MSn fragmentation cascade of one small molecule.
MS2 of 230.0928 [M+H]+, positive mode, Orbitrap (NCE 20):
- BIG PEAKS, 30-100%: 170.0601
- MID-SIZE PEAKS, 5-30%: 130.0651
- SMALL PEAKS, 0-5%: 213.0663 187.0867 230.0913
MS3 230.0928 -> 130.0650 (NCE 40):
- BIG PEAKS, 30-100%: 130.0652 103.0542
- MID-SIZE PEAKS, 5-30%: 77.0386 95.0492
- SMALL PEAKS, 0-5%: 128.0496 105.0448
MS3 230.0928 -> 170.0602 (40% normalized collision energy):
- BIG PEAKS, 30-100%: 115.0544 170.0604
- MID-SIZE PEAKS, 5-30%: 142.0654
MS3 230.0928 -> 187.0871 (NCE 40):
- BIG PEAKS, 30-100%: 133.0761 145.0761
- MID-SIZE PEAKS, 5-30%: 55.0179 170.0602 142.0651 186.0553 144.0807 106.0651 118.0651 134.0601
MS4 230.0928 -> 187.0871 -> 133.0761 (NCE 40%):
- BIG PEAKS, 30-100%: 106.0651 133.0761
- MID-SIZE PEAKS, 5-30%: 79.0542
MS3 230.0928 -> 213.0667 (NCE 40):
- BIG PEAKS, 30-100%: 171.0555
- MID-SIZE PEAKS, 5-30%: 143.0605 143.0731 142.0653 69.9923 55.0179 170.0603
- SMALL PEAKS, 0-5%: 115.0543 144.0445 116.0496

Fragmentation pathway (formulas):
C12H12N3O2+ -(C3H4N2O2)-> C9H8N+
C12H12N3O2+ -(CH4N2O)-> C11H8NO+
C12H12N3O2+ -(CHNO)-> C11H11N2O+ -(C3H2O)-> C8H9N2+
C12H12N3O2+ -(H3N)-> C12H9N2O2+
FORMULA	C12H11N3O2
CLASS	Indoles and derivatives / Indoles
NAME	(5R)-2-imino-5-(1H-indol-3-ylmethyl)-5H-1,3-oxazol-4-ol
SMILES	NC1=NC(=O)C(Cc2c[nH]c3ccccc23)O1
REPORTED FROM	Streptomyces griseus
